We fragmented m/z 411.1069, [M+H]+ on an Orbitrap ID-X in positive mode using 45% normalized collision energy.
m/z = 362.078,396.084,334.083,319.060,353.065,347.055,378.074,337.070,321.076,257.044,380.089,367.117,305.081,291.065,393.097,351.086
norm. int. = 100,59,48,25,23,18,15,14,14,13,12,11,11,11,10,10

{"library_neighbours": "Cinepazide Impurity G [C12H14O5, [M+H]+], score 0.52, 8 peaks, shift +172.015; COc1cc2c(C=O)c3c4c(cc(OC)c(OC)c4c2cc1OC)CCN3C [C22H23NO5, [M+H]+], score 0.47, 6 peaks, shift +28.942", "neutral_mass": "410.1002", "formula": "C22H18O8", "fragments": "396.084 C21H16O8+, 362.078 C21H14O6+, 334.083 C20H14O5+", "class": "Lignans, neolignans and related compounds / Arylnaphthalene lignans", "name": "Dehydropodophyllotoxin", "smiles": "COc1cc(-c2c3c(c(O)c4cc5c(cc24)OCO5)COC3=O)cc(OC)c1OC"}
